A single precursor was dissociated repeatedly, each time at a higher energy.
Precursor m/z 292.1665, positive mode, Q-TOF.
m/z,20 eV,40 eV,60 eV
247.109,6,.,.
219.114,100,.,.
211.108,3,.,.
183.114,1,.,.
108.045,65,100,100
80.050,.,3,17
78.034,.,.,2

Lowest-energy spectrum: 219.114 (C12H15N2O2+) on top. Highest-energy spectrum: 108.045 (C6H6NO+) on top.
Adduct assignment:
[M+H]+
Label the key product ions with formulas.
219.114 C12H15N2O2+, 108.045 C6H6NO+, 80.050 C5H6N+
Which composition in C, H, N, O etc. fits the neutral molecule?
C15H21N3O3
Canonical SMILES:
CN(C)C(=O)C1CC2OCCC2N1C(=O)c1cccn1C
